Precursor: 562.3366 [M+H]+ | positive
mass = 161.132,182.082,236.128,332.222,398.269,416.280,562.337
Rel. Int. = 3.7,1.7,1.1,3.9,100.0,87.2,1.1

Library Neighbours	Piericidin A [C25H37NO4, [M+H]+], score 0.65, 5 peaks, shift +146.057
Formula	C31H47NO8
Precursor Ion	C31H48NO8+
Class	Sesquiterpenoids
Smiles	CC=C(C)C(O)C(C)C=C(C)C=CCC(C)=CCc1nc(OC)c(OC)c(OC2OC(C)C(O)C(O)C2O)c1C
Name	3'-Deoxytalopiericidin A1
Instrument	Orbitrap ID-X
Collision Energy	NCE 20%
